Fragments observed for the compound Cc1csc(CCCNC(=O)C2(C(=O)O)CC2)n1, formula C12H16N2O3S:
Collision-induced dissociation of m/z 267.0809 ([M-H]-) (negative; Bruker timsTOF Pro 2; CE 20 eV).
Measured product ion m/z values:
strong (>30%): 223.091 [C11H15N2OS-]
medium (5-30%): 84.046 [C4H6NO-] 155.065 [C7H11N2S-] 267.082 [C12H15N2O3S-]
